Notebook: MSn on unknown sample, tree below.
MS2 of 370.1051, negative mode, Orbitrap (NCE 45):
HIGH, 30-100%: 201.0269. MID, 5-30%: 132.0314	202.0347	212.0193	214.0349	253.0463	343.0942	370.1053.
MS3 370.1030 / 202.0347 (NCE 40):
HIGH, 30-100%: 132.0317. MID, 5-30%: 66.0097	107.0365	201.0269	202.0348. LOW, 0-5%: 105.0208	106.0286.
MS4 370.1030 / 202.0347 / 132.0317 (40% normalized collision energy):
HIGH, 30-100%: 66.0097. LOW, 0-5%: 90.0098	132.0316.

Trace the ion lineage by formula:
C17H11F3N7-, minus C11H8N2 gives C6H3F3N5-, minus CHF3 gives C5H2N5-
{"adduct": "[M-H]-", "formula": "C17H12F3N7", "smiles": "FC(F)(F)c1nc(N2Cc3cnn(-c4ccccc4)c3C2)c2[nH]cnc2n1"}
